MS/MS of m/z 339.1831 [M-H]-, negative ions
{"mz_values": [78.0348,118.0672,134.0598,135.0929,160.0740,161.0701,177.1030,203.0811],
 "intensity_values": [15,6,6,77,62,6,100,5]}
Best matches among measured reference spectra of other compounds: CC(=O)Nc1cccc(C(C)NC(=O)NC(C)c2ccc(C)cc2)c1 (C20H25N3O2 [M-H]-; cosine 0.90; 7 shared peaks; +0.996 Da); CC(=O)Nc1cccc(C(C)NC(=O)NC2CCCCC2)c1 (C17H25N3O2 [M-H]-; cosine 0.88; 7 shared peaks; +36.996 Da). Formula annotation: C19H24N4O2. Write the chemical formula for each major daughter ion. 177.1030 C10H13N2O-; 135.0929 C8H11N2-; 134.0598 C8H8NO-; 118.0672 C8H8N-; 78.0348 C5H4N-. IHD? 10. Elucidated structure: CCC(NC(=O)NC(C)c1cccc(NC(C)=O)c1)c1ccncc1. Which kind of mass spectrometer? Bruker timsTOF Pro 2. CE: 40 eV. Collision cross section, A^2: 181.8.
